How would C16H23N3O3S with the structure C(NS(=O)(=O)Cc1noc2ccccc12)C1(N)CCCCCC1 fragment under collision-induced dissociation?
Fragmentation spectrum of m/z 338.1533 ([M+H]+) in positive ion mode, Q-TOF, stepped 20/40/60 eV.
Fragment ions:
{77.0393:9,82.0664:8,109.1020:46,124.1129:10,125.1210:26,132.0454:31,149.0718:6,213.0338:100,240.1392:13,257.1660:24,321.1275:7,338.1541:26}
